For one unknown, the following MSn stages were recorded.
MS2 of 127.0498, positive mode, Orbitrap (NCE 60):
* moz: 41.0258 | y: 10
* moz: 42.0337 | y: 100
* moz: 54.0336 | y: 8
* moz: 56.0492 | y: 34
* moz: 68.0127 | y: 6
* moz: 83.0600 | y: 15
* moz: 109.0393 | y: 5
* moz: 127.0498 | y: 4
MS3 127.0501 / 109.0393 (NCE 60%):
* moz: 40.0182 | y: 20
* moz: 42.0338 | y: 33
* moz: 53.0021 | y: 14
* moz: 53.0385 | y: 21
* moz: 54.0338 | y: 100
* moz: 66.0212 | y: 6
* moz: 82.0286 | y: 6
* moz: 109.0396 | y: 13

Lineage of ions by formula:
C5H7N2O2+, minus H2O gives C5H5N2O+
ADDUCT	[M+H]+
FORMULA	C5H6N2O2
SMILES	Cc1[nH]ncc1C(=O)O
